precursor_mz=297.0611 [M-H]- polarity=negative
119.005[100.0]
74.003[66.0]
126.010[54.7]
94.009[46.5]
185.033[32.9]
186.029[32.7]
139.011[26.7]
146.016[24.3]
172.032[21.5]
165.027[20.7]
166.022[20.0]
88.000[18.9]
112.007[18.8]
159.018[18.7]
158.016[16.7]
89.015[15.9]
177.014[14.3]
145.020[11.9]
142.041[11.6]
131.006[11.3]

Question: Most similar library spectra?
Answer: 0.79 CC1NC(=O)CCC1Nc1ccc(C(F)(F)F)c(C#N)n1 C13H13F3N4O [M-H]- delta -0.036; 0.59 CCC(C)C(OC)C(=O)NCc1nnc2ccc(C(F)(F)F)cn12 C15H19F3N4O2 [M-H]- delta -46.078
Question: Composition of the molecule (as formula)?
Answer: C12H9F3N4O2
Question: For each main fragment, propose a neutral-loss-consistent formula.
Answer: 186.029 C7H3F3N3-; 185.033 C8H4F3N2-; 139.011 C6HF2N2-
Question: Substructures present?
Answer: imide; nitrile; pyridine; trifluoromethyl
Question: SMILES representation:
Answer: CN1C(=O)CC(Nc2ccc(C(F)(F)F)c(C#N)n2)C1=O
Question: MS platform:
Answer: Bruker timsTOF Pro 2
Question: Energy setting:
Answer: 60 eV
Question: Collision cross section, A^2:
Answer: 159.9
